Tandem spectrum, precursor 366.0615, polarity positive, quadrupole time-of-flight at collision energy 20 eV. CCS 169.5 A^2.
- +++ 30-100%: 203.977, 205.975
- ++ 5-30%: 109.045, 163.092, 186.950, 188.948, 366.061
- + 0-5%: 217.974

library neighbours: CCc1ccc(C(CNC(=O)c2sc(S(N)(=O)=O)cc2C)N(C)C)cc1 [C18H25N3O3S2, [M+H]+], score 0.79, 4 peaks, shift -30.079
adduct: [M+H]+
neutral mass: 365.0539
formula: C16H17BrFN3O
smiles: Cc1n[nH]c(C(=O)NC2(Cc3cccc(F)c3)CCC2)c1Br
name: 4-bromo-N-{1-[(3-fluorophenyl)methyl]cyclobutyl}-3-methyl-1H-pyrazole-5-carboxamide
